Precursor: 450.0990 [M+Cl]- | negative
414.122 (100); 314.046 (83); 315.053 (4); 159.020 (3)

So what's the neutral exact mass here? 415.1299. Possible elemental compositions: C19H24ClF2N3OS (-0.2 ppm), C21H22ClN3O4 (-0.7 ppm), C11H22FN7O7S (+2.5 ppm); 84 CHNOPSFCl formulas within 5 ppm. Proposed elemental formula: C21H22ClN3O4. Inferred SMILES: CC(Oc1ccccc1Cl)C(=O)Nc1ccc2onc(CN3CCOCC3)c2c1. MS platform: Orbitrap ID-X. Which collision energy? 20% (normalized).
